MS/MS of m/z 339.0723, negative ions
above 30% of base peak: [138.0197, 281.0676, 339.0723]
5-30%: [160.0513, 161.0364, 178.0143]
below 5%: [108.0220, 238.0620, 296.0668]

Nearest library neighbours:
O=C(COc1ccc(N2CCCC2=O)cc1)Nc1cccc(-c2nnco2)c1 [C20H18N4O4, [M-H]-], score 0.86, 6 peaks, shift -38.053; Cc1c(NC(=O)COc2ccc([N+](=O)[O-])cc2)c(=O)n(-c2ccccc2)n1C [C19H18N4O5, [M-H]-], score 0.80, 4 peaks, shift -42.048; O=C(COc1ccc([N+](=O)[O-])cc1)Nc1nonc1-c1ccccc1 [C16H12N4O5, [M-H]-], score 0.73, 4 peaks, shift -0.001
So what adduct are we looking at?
[M-H]-
Which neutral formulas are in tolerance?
C16H12N4O5 (-3.5 ppm), C18H22Cl2S (-6.9 ppm), C11H18ClFN4O3S (+6.9 ppm), C12H21Cl2F3O3 (-7.1 ppm), C14H23ClFO2PS (-9.8 ppm); 101 CHNOPSFCl formulas within 10 ppm
Candidate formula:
C16H12N4O5
Compute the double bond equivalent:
13
What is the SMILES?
O=C(COc1cccc([N+](=O)[O-])c1)Nc1cccc(-c2nnco2)c1
So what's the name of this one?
2-(3-nitrophenoxy)-N-[3-(1,3,4-oxadiazol-2-yl)phenyl]acetamide
Instrument:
Bruker timsTOF Pro 2
CE:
20 eV
Collision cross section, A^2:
191.6
